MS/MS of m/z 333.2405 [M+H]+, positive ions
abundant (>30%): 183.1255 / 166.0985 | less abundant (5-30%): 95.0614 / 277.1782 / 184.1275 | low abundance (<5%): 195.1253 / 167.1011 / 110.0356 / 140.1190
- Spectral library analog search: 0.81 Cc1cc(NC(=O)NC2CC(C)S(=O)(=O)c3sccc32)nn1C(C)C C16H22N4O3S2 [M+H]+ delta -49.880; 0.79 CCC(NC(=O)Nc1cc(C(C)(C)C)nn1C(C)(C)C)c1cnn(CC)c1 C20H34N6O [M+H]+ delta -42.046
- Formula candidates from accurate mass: C17H28N6O (+2.3 ppm), C15H33N4O2P (-2.7 ppm), C12H28F4N6 (+6.2 ppm); 14 CHNOPSFCl formulas within 10 ppm
- Composition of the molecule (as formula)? C17H28N6O
- For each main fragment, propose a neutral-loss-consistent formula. 277.1782 C13H21N6O+; 195.1253 C9H15N4O+; 183.1255 C8H15N4O+; 166.0985 C8H12N3O+; 95.0614 C5H7N2+
- Functional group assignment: urea, pyrazole
- Structural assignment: Cc1n[nH]cc1CNC(=O)Nc1cc(C(C)(C)C)nn1C(C)(C)C
- Can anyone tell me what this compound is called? 1-(1,3-di-tert-butyl-1H-pyrazol-5-yl)-3-[(3-methyl-1H-pyrazol-4-yl)methyl]urea
- Which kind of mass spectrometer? Bruker timsTOF Pro 2
- Energy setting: 20/40/60 eV combined
- CCS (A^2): 187.7
